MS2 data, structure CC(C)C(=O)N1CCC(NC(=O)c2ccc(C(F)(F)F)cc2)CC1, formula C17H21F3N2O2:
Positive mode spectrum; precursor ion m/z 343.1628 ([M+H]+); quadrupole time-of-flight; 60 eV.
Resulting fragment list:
LARGE, 30-100%: 84.080	145.026	173.022
MEDIUM, 5-30%: 82.065
SMALL, 0-5%: 67.054	95.030	190.048
CCS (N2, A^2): 183.5
